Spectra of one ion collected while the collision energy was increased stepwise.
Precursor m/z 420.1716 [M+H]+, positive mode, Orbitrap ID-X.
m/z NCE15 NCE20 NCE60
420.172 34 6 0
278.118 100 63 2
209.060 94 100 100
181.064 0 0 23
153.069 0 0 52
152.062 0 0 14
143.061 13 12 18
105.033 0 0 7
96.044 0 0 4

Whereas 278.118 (C18H16NO2+) is the most intense fragment under gentle conditions, 209.060 (C14H9O2+) prevails under harsh ones.
fragments	278.118 C18H16NO2+; 209.060 C14H9O2+; 181.064 C13H9O+; 153.069 C12H9+; 152.062 C7H7FN3+; 143.061 C6H8FN2O+
formula	C24H22FN3O3
smiles	CCc1ncnc(OC2CCN(C(=O)c3ccccc3C(=O)c3ccccc3)C2)c1F
